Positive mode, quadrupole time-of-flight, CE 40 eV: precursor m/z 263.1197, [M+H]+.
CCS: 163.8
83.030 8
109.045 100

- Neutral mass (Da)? 262.1118
- Formulas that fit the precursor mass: C16H19ClO (-0.1 ppm), C9H18F4N2S (-1.0 ppm), C14H15FN2O2 (+2.5 ppm), C14H18N2OS (-6.0 ppm), C9H15F5N2O (+7.5 ppm); 17 CHNOPSFCl formulas within 10 ppm
- What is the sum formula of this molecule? C14H15FN2O2
- Exercise: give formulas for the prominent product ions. 109.045 C7H6F+
- Rings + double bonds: 8
- Identify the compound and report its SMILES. CCCc1nc(C(=O)NCc2ccc(F)cc2)co1
